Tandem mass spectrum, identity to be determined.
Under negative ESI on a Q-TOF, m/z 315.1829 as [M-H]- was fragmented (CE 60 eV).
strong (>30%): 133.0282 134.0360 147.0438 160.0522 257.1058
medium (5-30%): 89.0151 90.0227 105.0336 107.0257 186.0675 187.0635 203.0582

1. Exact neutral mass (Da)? 316.1899
2. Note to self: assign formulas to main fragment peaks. 257.1058 C13H13N4O2-; 203.0582 C9H7N4O2-; 187.0635 C9H7N4O-; 134.0360 C6H4N3O-; 105.0336 C7H5O-
3. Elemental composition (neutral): C17H24N4O2
4. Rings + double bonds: 8
5. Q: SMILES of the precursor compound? CC(C)CC1CCCCCN1C(=O)c1ccc2[nH]c(=O)[nH]c2n1
